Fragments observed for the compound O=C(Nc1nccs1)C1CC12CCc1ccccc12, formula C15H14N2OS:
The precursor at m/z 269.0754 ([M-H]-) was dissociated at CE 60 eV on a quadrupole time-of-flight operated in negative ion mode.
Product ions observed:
141.071 100
97.995 67
115.054 32
65.015 11
99.003 11
139.055 7
143.086 4
139.088 3
